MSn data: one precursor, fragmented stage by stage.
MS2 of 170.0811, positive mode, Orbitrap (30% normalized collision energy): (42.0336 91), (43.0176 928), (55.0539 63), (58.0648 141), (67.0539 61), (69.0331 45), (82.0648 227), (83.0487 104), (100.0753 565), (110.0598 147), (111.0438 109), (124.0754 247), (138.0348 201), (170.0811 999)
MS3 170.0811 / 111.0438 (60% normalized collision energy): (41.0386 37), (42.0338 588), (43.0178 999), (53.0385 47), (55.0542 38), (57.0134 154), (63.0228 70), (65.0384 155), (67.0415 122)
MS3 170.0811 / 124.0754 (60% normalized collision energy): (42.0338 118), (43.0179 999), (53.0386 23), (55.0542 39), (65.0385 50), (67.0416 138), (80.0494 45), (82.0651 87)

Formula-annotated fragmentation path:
C8H12NO3+, minus C2H5NO gives C6H7O2+
C8H12NO3+, minus CH2O2 gives C7H10NO+
1. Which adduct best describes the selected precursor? [M+H]+
2. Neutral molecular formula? C8H11NO3
3. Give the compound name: 2-(dimethyl-1,2-oxazol-4-yl)propanoic acid
4. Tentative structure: Cc1noc(C)c1C(C)C(=O)O
